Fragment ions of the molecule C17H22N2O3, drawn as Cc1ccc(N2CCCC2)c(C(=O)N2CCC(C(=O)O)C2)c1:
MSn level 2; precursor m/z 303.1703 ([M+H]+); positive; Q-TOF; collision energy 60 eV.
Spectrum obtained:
MZ & rel. int. \\
91.0542 & 21 \\
128.0622 & 44 \\
143.0816 & 13 \\
144.0811 & 13 \\
154.0653 & 100 \\
155.0729 & 82 \\
168.0811 & 14 \\
170.0968 & 47 \\
